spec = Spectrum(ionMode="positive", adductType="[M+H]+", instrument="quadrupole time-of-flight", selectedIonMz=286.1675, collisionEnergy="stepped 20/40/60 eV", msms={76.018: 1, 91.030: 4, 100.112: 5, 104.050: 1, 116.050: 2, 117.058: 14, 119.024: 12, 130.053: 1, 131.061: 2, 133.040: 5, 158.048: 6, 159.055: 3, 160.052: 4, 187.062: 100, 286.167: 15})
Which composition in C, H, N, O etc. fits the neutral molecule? C15H19N5O. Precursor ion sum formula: C15H20N5O+. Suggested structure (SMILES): c1nc(-n2cccn2)ccc1NC(=O)N1CCCC(C)C1.
